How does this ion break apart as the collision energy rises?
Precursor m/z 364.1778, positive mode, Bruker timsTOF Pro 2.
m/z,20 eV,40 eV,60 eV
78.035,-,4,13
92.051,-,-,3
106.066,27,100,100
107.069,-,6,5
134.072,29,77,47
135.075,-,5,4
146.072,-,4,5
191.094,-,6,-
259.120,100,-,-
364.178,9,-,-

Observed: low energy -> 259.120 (C13H15N4O2+) base peak; high energy -> 106.066 (C7H8N+) base peak.
1. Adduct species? [M+H]+
2. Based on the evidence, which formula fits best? C20H21N5O2
3. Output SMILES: c1ccc(CCn2c(NC(=O)CNC(=O)C3CC3)nc3ccccc32)nc1
